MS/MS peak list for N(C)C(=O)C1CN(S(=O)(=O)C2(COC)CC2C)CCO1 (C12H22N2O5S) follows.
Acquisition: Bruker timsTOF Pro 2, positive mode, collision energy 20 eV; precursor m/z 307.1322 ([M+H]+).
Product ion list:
145.0979	999
275.1069	549
211.1450	176
191.0492	109
86.0610	88
216.0699	85
307.1333	55
173.0387	28
84.0456	23
154.1239	20
116.0172	20
Ion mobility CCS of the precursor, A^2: 161.6
